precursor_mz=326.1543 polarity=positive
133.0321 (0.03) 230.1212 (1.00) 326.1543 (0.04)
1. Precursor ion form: [M+H]+
2. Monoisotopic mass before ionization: 325.1460
3. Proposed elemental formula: C15H23N3O3S
4. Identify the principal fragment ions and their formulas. 230.1212 C11H20NO2S+
5. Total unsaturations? 6
6. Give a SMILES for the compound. O=S1(=O)CCC(CN2CCC(COc3ncccn3)CC2)C1
7. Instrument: Orbitrap ID-X
8. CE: NCE 30%
